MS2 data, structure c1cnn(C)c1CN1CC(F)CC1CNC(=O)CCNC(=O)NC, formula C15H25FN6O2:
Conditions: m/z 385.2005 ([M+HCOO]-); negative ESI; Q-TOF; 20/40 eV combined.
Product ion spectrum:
strong (>30%): 245.141 [C13H17N4O-] 262.167 [C13H20N5O-] 265.148 [C13H18FN4O-] 282.174 [C13H21FN5O-] 339.195 [C15H24FN6O2-]
medium (5-30%): 233.139 [C12H17N4O-] 319.189 [C15H23N6O2-]
weak (<5%): 283.185 283.190
CCS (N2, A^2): 187.4
